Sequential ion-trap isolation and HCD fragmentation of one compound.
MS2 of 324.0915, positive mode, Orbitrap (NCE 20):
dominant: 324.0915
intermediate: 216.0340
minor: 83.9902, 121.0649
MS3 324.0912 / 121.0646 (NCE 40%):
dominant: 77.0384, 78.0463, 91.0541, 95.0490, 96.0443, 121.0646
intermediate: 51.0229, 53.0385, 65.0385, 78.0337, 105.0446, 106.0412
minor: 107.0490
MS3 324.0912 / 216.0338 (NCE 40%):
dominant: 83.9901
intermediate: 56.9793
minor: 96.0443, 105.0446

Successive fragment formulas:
C16H14N5OS+, minus C8H5N5S gives C8H9O+
C16H14N5OS+, minus C7H8O gives C9H6N5S+
Ion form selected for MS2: [M+H]+
Best-fit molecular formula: C16H13N5OS
Structure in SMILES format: COc1ccc(Cc2nnc3sc(-c4ccccn4)nn23)cc1
What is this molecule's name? 3-(4-methoxybenzyl)-6-(pyridin-2-yl)[1,2,4]triazolo[3,4-b][1,3,4]thiadiazole
